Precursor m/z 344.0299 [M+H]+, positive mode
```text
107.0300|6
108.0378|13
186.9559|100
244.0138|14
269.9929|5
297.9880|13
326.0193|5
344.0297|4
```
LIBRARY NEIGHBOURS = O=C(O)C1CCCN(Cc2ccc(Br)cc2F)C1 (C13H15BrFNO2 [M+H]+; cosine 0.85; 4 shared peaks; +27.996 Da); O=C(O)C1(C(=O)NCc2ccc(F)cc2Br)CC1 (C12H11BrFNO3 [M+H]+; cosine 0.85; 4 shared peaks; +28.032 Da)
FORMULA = C14H15BrFNO3
FRAGMENTS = 297.9880 C12H10BrFNO2+; 244.0138 C10H12BrFN+; 186.9559 C7H5BrF+
NAME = 2-{[(5-bromo-2-fluorophenyl)methyl](cyclopropyl)carbamoyl}-2-methylacetic acid
SMILES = C(=O)(C(C)C(=O)O)N(Cc1cc(Br)ccc1F)C1CC1
INSTRUMENT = Bruker timsTOF Pro 2
COLLISION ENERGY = 20/40/60 eV combined
CCS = 166.3
